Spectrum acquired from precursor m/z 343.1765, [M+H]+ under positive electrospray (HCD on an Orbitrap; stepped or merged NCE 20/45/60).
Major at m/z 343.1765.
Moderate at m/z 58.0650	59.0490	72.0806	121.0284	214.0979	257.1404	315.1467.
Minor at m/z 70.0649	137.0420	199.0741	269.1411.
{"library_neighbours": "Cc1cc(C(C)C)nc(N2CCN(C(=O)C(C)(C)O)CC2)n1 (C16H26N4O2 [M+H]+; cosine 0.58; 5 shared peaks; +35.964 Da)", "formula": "C18H22N4O3", "neutral_losses": "C2H4 (ethylene) to 315.1467", "smiles": "C(=O)(COCC)N1CCN(c2cc(=O)[nH]nc2-c2ccccc2)CC1"}
